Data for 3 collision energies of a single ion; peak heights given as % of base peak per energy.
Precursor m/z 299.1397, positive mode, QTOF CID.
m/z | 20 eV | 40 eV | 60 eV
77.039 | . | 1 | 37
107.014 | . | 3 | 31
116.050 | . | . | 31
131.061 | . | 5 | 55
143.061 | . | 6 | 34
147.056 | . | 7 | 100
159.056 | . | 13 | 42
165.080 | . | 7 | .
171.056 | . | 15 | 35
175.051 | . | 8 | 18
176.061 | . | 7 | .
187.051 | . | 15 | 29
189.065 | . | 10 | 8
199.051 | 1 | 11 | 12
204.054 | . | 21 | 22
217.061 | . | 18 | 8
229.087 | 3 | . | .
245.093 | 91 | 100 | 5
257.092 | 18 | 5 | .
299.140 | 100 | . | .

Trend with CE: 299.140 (C17H19N2O3+) dominant early, 147.056 (C8H7N2O+) dominant late.
{"adduct": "[M+H]+", "fragments": "257.092 C14H13N2O3+, 245.093 C13H13N2O3+, 217.061 C11H9N2O3+, 204.054 C10H8N2O3+, 199.051 C11H7N2O2+, 187.051 C10H7N2O2+, 175.051 C9H7N2O2+, 171.056 C10H7N2O+", "formula": "C17H18N2O3", "smiles": "O=c1ccc(-c2ccc3c(c2)OCCCO3)nn1CC1CC1", "name": "2-(cyclopropylmethyl)-6-(3,4-dihydro-2H-1,5-benzodioxepin-7-yl)-2,3-dihydropyridazin-3-one"}
